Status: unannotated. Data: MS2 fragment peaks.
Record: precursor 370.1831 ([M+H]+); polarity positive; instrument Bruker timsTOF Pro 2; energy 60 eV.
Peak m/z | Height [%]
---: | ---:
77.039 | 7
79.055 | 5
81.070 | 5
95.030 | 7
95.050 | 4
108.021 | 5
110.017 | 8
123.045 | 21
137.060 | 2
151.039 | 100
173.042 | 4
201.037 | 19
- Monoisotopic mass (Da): 369.1752
- Any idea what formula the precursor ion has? C19H26F2NO4+
- Determine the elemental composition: C19H25F2NO4
- How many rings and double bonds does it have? 7
- Does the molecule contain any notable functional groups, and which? amide, methoxy, benzene ring, morpholine
- Translate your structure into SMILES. O(c1ccc(C(=O)N2CC(C)(C)OC3(CCCC3)C2)cc1OC)C(F)F
